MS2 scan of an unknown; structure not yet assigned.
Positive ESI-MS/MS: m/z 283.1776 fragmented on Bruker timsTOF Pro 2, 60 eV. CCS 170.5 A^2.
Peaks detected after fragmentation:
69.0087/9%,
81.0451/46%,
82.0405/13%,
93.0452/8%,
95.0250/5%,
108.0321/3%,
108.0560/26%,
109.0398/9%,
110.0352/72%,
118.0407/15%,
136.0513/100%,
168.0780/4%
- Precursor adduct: [M+H]+
- Top-ranked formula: C13H22N4O3
- Which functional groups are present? methoxy, urea, pyrazole
- Candidate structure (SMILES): COCCn1ccc(NC(=O)N2CC(OC(C)C)C2)n1
- Proposed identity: N-[1-(2-methoxyethyl)-1H-pyrazol-3-yl]-3-(propan-2-yloxy)azetidine-1-carboxamide
